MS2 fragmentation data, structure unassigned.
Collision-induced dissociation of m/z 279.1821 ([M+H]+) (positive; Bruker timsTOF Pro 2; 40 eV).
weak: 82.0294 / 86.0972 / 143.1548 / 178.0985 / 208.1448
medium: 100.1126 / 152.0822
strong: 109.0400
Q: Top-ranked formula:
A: C14H22N4O2
Q: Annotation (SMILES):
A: Cc1[nH]ncc1C(=O)N1CCN(CC(C)C)C(=O)C1C
Q: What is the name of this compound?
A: 3-methyl-4-(5-methyl-1H-pyrazole-4-carbonyl)-1-(2-methylpropyl)piperazin-2-one
